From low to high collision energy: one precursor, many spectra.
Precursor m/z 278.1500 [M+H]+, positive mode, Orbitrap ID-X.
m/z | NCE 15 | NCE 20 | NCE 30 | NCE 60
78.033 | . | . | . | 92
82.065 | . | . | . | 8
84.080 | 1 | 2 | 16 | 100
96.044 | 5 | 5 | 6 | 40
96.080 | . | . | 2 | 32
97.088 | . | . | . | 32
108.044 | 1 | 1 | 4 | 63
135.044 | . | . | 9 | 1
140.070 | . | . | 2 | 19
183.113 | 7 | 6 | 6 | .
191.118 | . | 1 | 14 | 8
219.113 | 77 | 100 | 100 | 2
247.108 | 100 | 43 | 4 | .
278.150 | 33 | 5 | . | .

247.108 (C13H15N2O3+) is most intense at low collision energy but is overtaken by 84.080 (C5H10N+) at high collision energy.
1. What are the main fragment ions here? 247.108 C13H15N2O3+, 219.113 C12H15N2O2+, 191.118 C11H15N2O+, 140.070 C7H10NO2+, 108.044 C6H6NO+, 97.088 C6H11N+, 96.080 C6H10N+, 96.044 C5H6NO+
2. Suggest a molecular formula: C14H19N3O3
3. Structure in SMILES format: CNC(=O)C1CCCCN1C(=O)COc1cccnc1
